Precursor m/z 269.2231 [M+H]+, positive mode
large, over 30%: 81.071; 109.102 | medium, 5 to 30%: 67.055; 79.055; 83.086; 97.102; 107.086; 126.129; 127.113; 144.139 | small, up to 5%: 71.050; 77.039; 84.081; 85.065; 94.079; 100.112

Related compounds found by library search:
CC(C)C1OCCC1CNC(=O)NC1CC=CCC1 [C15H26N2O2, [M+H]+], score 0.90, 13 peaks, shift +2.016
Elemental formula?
C15H28N2O2
What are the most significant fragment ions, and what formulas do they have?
144.139 C8H18NO+, 127.113 C8H15O+, 109.102 C8H13+, 83.086 C6H11+, 81.071 C6H9+
What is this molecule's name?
3-(hex-5-en-3-yl)-1-{[2-(propan-2-yl)oxolan-3-yl]methyl}urea
SMILES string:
C=CCC(CC)NC(=O)NCC1CCOC1C(C)C
Which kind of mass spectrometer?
Bruker timsTOF Pro 2
Collision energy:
40 eV
CCS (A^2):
166.3
